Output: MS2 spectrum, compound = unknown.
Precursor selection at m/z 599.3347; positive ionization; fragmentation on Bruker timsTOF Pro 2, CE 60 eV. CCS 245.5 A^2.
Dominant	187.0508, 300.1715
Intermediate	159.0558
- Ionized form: [2M+H]+
- Exact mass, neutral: 299.1634
- Calculated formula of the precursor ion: C34H43N6O4+
- Annotate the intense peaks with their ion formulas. 300.1715 C17H22N3O2+, 187.0508 C10H7N2O2+, 159.0558 C9H7N2O+
- Formula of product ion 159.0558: C9H7N2O+
- What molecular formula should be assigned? C17H21N3O2
- How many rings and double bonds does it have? 9
- Present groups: amide, benzene ring, imidazole
- Top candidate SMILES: CC1CCCN(C(=O)c2cccc(-n3cc[nH]c3=O)c2)CC1
